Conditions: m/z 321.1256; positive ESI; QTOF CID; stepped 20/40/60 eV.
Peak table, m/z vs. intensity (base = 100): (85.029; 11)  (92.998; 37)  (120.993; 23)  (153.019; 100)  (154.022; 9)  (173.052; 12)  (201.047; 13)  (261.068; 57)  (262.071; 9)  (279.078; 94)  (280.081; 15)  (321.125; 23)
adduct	[M+H]+
formula	C16H17FN2O4
groups	ester; amide; methoxy; aniline nitrogen; benzene ring; furan; aryl fluoride
smiles	COC(=O)c1coc(C(=O)Nc2ccc(F)cc2NC(C)C)c1
